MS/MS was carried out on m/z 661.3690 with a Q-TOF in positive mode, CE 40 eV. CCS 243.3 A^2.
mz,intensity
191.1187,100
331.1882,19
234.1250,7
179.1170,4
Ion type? [2M+H]+. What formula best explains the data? C16H22N6O2. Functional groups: urea; pyridine; morpholine; pyrazole. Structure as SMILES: CC1CN(c2ccc(CNC(=O)NCc3cc[nH]n3)cn2)CCO1.
